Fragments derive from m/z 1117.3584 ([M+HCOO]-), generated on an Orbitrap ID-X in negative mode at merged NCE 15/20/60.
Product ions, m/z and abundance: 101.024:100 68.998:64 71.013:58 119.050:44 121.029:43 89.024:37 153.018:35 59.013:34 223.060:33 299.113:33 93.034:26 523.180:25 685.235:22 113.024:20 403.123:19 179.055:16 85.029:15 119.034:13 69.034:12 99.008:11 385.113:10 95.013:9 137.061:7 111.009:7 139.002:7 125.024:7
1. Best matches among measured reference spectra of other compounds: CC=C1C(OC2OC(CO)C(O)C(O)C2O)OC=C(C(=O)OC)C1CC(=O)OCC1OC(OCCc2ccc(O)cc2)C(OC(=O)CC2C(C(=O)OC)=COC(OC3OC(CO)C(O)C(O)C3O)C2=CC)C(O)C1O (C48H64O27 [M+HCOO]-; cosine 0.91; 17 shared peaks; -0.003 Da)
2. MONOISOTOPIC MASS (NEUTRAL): 1072.3635
3. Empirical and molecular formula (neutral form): C48H64O27
4. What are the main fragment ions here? 101.024 C4H5O3-; 71.013 C3H3O2-; 68.998 C3HO2-
5. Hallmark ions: 113.024 = hexuronic-acid or hexose ring fragment; 59.013 = acetate or sugar cross-ring ion
6. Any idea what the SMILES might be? O1C(COC(=O)CC2C(C(=O)OC)=COC(OC3OC(CO)C(O)C(O)C3O)C2=CC)C(O)C(O)C(O)C1OCCc1ccc(OC(=O)CC2C(C(=O)OC)=COC(OC3OC(CO)C(O)C(O)C3O)C2=CC)cc1
7. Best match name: GI-3
